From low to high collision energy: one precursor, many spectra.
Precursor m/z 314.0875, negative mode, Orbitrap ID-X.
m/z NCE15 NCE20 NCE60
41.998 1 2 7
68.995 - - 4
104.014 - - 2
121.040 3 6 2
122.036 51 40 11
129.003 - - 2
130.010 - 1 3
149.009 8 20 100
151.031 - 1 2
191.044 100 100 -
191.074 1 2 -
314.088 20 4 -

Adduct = [M-H]-
Formula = C12H12F3N5O2
Smiles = N(C(=O)C(C)n1nc(C(F)(F)F)ccc1=O)c1cc(C)[nH]n1
